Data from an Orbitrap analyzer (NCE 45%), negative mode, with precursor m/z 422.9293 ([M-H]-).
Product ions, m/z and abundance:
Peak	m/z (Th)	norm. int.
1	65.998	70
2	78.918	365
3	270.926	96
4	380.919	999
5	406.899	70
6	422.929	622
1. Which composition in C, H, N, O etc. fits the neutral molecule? C17H11BrCl2N2O2
2. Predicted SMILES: CC(=O)c1c(Nc2ccc(Cl)cc2)[nH]c2c(Br)ccc(Cl)c2c1=O
